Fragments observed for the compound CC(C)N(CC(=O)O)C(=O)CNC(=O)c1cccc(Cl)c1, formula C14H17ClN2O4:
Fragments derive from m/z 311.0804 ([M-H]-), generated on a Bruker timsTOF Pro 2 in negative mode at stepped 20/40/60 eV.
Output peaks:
```text
116.071 | 10 = C5H10NO2-
130.030 | 3 = C8H4NO-
150.011 | 39 = C8H5ClN-
154.006 | 4 = C7H5ClNO-
155.082 | 3 = C7H11N2O2-
194.002 | 100 = C9H5ClNO2-
225.043 | 3 = C10H10ClN2O2-
267.090 | 87 = C13H16ClN2O2-
293.070 | 3 = C14H14ClN2O3-
311.079 | 39 = C14H16ClN2O4-
```
